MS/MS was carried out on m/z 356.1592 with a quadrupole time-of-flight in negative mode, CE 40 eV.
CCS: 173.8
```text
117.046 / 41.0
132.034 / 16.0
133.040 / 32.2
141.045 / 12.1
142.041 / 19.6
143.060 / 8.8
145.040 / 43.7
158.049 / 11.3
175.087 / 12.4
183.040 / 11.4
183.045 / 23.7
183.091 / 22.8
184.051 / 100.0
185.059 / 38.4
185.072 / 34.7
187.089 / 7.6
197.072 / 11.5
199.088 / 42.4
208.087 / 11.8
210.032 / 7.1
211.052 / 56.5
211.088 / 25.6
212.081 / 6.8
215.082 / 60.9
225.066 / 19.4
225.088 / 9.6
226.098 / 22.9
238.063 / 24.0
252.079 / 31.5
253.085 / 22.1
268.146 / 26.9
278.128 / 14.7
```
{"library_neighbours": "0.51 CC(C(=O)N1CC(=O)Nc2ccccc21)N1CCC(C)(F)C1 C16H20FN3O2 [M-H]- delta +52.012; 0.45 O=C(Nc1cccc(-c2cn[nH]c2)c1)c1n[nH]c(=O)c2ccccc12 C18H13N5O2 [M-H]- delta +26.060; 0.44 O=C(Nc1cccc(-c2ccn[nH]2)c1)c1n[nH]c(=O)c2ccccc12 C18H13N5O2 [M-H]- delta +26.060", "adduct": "[M-H]-", "formula": "C17H22F3N3O2", "fragments": "215.082 C12H11N2O2-; 211.052 C12H7N2O2-; 145.040 C8H5N2O-", "groups": "amide, lactam, aniline nitrogen, benzene ring, trifluoromethyl", "smiles": "CC1CN(CC(=O)N(CC(F)(F)F)C(C)C)c2ccccc2NC1=O"}
